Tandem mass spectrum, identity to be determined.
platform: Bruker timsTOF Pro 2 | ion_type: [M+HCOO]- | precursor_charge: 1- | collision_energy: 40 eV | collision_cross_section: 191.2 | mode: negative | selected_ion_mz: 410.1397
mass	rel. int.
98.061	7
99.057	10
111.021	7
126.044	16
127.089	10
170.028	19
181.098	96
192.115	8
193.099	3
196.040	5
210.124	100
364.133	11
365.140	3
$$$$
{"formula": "C17H23N3O4S", "smiles": "NC(=O)C1(NC(=O)C2CCCN(S(=O)(=O)Cc3ccccc3)C2)CC1"}
